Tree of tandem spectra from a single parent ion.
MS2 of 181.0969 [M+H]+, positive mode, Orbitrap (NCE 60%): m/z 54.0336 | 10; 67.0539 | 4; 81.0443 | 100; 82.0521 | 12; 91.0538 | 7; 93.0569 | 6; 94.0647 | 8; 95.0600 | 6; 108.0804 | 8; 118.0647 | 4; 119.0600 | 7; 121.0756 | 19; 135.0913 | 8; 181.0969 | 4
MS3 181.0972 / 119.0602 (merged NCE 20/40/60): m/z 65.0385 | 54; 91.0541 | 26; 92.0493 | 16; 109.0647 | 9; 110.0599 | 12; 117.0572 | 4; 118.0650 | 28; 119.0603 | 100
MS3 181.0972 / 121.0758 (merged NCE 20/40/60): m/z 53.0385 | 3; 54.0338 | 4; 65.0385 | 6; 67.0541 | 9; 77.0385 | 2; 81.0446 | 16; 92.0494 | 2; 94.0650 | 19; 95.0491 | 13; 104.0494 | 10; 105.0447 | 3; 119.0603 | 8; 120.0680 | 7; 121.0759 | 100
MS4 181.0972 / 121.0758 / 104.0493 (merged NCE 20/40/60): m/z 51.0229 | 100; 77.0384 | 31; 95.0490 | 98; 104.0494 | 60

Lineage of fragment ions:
C9H13N2O2+, minus C2H6O2 gives C7H7N2+
C9H13N2O2+, minus C2H4O2 gives C7H9N2+, minus H3N gives C7H6N+
- Neutral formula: C9H12N2O2
- Enter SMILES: c1ncc2n1CCC(CC(=O)O)C2
